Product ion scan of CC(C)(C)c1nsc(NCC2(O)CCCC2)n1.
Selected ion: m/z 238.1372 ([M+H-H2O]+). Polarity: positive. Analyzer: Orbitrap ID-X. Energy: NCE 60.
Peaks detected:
mz <- c(53.038, 55.054, 57.070, 59.990, 75.001, 79.054, 81.069, 116.052)
intensity <- c(17, 12, 59, 16, 24, 95, 100, 17)
ann <- c("C4H5+", "C4H7+", "C4H9+", NA, NA, "C6H7+", "C6H9+", NA)
